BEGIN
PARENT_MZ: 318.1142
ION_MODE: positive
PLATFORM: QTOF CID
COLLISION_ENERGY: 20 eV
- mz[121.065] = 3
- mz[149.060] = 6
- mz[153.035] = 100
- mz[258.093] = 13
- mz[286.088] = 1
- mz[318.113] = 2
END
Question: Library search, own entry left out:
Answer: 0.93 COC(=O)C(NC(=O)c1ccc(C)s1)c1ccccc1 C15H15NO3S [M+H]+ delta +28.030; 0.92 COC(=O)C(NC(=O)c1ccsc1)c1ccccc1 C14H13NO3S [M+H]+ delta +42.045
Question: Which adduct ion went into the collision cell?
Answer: [M+H]+
Question: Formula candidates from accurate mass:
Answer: C17H16FNO4 (+1.9 ppm), C9H23N3O5S2 (-3.1 ppm), C14H20FNO4S (-8.8 ppm); 53 CHNOPSFCl formulas within 10 ppm
Question: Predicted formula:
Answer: C17H16FNO4
Question: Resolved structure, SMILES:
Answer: COC(=O)C(NC(=O)c1cc(F)ccc1OC)c1ccccc1
